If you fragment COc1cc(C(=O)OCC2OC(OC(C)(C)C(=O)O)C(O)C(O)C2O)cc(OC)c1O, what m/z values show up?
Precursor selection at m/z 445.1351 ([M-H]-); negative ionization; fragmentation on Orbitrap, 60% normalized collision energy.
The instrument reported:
>30% at m/z 121.029 153.055 197.045 103.040 181.014 224.032 59.013 196.037.
